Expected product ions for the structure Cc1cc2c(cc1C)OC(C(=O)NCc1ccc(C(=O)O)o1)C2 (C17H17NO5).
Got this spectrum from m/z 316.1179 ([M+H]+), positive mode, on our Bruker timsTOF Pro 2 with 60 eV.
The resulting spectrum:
strong (>30%): 125.024 [C6H5O3+] 119.086 [C9H11+] 97.029 [C5H5O2+] 79.018 [C5H3O+]
medium (5-30%): 147.082 [C10H11O+] 145.066 [C10H9O+] 122.024 [C6H4NO2+] 115.055 [C9H7+] 104.063 [C8H8+] 103.055 [C8H7+] 91.055 [C7H7+] 69.034 [C4H5O+]
